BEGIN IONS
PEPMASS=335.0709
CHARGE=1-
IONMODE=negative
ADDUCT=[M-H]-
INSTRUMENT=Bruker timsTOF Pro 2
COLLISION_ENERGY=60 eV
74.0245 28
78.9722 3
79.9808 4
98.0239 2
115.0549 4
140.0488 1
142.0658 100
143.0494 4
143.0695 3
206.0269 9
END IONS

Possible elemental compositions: C15H16N2O5S (+0.5 ppm), C10H14ClF5N4O (+1.6 ppm), C12H23ClF2O2S2 (-4.3 ppm), C14H21ClO5S (-4.9 ppm), C13H15F3N2O3S (+7.8 ppm); 103 CHNOPSFCl formulas within 10 ppm. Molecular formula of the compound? C15H16N2O5S. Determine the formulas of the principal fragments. 206.0269 C10H8NO2S-, 79.9808 H2NO2S-, 74.0245 C2H4NO2-. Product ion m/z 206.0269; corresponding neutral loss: C5H7NO3. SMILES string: NC(=O)COC(=O)CCNS(=O)(=O)c1ccc2ccccc2c1.
